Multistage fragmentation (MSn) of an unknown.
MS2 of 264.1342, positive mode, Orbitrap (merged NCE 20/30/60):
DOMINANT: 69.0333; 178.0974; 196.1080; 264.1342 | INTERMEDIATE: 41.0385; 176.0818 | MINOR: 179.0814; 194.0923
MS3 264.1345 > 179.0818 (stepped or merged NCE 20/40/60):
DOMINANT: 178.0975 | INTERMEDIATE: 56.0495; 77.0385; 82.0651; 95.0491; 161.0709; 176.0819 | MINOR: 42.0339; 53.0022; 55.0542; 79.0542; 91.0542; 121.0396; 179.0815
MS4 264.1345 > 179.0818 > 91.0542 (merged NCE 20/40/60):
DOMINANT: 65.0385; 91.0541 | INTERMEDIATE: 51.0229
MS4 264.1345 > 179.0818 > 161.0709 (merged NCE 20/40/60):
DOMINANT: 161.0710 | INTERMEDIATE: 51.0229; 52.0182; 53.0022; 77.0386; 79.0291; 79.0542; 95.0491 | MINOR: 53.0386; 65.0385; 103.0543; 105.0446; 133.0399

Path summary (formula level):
C13H18N3O3+ -(C4H7NO)-> C9H11N2O2+ -(H2O)-> C9H9N2O+
{"adduct": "[M+H]+", "formula": "C13H17N3O3", "smiles": "O=C(O)c1cc(C2CCN(C(=O)C3CC3)CC2)[nH]n1"}
